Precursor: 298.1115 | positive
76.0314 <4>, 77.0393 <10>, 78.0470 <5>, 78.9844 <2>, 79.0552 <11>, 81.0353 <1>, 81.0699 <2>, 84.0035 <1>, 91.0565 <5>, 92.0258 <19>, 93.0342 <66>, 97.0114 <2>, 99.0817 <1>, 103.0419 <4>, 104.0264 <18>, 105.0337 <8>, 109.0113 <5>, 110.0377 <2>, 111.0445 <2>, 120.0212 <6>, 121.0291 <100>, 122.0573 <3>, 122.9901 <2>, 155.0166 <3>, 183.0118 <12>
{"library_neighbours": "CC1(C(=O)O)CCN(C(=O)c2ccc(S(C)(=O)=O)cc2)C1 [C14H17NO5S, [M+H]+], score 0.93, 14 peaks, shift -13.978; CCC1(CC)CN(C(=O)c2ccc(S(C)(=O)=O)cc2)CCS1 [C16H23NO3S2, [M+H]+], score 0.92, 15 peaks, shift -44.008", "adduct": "[M+H]+", "candidate_formulas": "C7H16F5N5S (-1.5 ppm), C14H19NO4S (+2.5 ppm), C16H21Cl2N (-3.0 ppm), C12H22ClFNO2P (-6.2 ppm), C10H12F5N5 (+9.9 ppm); 30 CHNOPSFCl formulas within 10 ppm", "formula": "C14H19NO4S", "precursor_ion": "C14H20NO4S+", "fragments": "183.0118 C8H7O3S+, 104.0264 C7H4O+, 93.0342 C6H5O+, 92.0258 C6H4O+, 79.0552 C6H7+", "groups": "amide, sulfone, benzene ring", "smiles": "CC1OCCC1(C)NC(=O)c1ccc(S(C)(=O)=O)cc1", "name": "N-(2,3-dimethyloxolan-3-yl)-4-methanesulfonylbenzamide", "instrument": "Bruker timsTOF Pro 2", "collision_energy": "60 eV", "ccs": "173.1"}
